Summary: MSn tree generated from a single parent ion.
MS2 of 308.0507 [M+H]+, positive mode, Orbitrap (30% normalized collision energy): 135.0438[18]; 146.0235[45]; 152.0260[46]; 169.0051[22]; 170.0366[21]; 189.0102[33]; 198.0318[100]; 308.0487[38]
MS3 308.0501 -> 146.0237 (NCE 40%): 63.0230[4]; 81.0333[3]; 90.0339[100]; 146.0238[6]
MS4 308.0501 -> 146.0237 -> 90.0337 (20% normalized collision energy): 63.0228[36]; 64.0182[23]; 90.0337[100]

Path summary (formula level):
C15H15ClNO2S+ -(C7H11ClS)-> C8H4NO2+ -(C2O2)-> C6H4N+
FORMULA: C15H14ClNO2S
SMILES: O=C(O)C(c1ccccc1Cl)N1CCc2sccc2C1
NAME: clopidogrel carboxylic acid
